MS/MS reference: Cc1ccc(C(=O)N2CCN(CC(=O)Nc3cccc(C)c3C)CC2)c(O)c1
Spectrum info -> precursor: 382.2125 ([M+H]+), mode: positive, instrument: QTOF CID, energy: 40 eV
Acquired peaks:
99.0926 = 100 <C5H11N2+>; 135.0448 = 100 <C8H7O2+>; 248.1768 = 29 <C14H22N3O+>; 107.0500 = 5 <C7H7O+>; 77.0397 = 3 <C6H5+>; 233.1287 = 2 <C13H17N2O2+>
CCS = 202.4
